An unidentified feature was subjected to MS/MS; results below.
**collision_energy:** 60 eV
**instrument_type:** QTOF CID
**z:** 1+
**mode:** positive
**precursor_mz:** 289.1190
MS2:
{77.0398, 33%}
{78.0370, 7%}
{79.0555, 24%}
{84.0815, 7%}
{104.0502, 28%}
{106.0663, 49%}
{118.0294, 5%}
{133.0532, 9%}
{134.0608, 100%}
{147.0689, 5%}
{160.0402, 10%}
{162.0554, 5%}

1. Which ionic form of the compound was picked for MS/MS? [M+H]+
2. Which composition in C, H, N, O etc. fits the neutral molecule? C15H16N2O4
3. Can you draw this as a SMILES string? Cc1ccc2oc(C(=O)N3CCCC(C(=O)O)C3)cc2n1
4. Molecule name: 1-{5-methylfuro[3,2-b]pyridine-2-carbonyl}piperidine-3-carboxylic acid
